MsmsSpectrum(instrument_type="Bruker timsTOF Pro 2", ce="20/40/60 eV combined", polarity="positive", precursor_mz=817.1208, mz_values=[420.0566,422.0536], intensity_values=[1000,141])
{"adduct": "[2M+Na]+", "formula": "C17H19NO6S2", "precursor_ion": "C34H38N2NaO12S4+"}
